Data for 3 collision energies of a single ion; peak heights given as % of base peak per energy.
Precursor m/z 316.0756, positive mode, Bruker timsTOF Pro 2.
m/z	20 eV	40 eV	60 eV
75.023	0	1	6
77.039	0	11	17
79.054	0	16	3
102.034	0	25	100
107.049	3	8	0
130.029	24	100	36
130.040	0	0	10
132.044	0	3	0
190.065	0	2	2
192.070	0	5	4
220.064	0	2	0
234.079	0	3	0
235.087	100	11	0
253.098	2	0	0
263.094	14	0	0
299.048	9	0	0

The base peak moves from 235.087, C15H11N2O+, at the lowest energy to 102.034, C7H4N+, at the highest.
Adduct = [M+H]+
Formula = C15H13N3O3S
Smiles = Cc1ccc(NC(=O)c2cccc(C#N)c2)cc1S(N)(=O)=O
